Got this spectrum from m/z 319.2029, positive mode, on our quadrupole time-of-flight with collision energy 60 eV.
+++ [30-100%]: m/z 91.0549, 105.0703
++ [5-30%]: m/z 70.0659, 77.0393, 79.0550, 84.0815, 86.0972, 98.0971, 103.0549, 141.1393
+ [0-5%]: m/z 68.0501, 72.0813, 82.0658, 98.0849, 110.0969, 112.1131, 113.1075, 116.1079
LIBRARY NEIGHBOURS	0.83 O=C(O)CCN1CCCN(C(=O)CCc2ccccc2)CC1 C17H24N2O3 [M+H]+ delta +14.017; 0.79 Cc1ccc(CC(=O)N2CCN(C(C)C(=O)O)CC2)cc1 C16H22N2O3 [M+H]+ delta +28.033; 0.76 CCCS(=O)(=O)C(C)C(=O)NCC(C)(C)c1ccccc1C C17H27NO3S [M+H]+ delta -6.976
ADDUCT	[M+H]+
NEUTRAL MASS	318.1943
FORMULA	C18H26N2O3
FRAGMENTS	105.0703 C8H9+; 91.0549 C7H7+; 84.0815 C5H10N+; 79.0550 C6H7+; 77.0393 C6H5+
DIAGNOSTIC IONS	91.0549 = benzyl/tropylium, 77.0393 = phenyl
GROUPS	carboxylic acid, amide, tertiary amine, benzene ring
SMILES	CCC(C(=O)O)N1CCCN(C(=O)CCc2ccccc2)CC1
